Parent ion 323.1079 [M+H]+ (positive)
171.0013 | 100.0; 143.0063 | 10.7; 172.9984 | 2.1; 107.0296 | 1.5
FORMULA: C15H16ClFN4O
PRECURSOR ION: C15H17ClFN4O+
FRAGMENTS: 171.0013 C8H5ClFO+, 143.0063 C7H5ClF+
SMILES: Cc1nc(C2CCN(C(=O)c3ccc(C)c(Cl)c3F)C2)n[nH]1
INSTRUMENT: Bruker timsTOF Pro 2
COLLISION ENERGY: 40 eV
CCS: 173.1
